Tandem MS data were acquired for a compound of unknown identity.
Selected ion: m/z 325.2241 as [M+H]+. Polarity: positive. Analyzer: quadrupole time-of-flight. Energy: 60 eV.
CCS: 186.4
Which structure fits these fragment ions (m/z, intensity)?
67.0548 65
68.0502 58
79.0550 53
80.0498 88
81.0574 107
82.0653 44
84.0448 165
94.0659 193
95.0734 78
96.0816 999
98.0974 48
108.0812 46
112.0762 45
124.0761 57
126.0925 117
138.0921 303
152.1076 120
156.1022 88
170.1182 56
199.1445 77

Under [M+H]+, neutral M equals 325.2241 - 1.0073 = 324.2168 Da.
Mass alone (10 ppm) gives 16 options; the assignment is C16H28N4O3, error +2.1 ppm, RDBE 5.
So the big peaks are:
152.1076 C9H14NO+, loss of C7H15N3O2
138.0921 C8H12NO+, loss of C8H17N3O2
96.0816 C6H10N+, loss of C10H19N3O3
94.0659 C6H8N+, loss of C10H21N3O3
84.0448 C4H6NO+, loss of C12H23N3O2
Cleaved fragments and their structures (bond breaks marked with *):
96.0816 *CN1CCC(*)CC1
94.0659 *CN1CCC(*)CC1
84.0448 *C(=O)NCC(*)C
The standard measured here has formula C16H28N4O3 and structure CC(O)CNC(=O)C1CCN(Cc2noc(C(C)(C)C)n2)CC1.
